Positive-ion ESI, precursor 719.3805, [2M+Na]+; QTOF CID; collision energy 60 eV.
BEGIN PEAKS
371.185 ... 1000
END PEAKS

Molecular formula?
C21H24N4O
